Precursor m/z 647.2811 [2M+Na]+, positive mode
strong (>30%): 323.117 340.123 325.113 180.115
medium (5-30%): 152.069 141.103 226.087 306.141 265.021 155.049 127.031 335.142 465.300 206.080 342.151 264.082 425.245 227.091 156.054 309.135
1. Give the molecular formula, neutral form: C18H20N2O3
2. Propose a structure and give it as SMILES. C(=O)(C(C)NC(=O)c1cccc2ccccc12)N1CCOCC1
3. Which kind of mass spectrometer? Bruker timsTOF Pro 2
4. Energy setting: stepped 20/40/60 eV
5. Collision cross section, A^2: 238.9
